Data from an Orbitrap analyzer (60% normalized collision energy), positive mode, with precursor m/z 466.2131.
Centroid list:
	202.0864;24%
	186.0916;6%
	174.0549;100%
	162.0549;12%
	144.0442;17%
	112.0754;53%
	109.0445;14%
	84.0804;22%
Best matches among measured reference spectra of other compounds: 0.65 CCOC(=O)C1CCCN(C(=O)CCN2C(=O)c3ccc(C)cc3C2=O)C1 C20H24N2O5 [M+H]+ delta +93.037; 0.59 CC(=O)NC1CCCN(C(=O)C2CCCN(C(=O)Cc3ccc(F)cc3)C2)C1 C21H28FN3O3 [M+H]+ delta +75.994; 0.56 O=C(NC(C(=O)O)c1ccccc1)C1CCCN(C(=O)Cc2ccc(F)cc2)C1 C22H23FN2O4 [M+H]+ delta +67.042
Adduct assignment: [M+H]+
Top-ranked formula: C26H28FN3O4
In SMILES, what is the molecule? Cc1ccc2c(c1)C(=O)N(CCCC(=O)N1CCC(C(=O)NCc3ccc(F)cc3)CC1)C2=O
